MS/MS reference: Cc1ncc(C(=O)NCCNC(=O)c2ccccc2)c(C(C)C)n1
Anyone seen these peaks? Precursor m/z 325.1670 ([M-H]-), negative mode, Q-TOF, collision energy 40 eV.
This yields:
**+++ over 30%** 107.0608 / 120.0459
**++ 5 to 30%** 135.0930 / 178.0992
**+ up to 5%** 133.0762 / 190.0989
CCS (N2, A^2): 182.2
